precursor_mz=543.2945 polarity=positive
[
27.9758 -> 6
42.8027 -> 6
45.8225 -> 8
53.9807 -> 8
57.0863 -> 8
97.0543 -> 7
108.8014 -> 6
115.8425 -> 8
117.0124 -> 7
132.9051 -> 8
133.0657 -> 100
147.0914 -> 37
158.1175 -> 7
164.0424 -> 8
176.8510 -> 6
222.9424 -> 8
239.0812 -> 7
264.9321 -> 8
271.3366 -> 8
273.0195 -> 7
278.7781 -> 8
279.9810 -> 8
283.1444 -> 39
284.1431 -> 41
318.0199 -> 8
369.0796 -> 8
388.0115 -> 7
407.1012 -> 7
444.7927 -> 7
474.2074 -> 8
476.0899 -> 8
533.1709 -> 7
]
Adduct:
[2M+Na]+
Molecular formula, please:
C15H20N2O2
Formula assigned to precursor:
C30H40N4NaO4+
Which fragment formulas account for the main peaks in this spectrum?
133.0657 C9H9O+
Resolved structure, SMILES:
Cc1cccc(C(=O)N2CCC(CC(N)=O)C2)c1C
Instrument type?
Bruker timsTOF Pro 2
Collision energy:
60 eV
CCS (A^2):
228.1
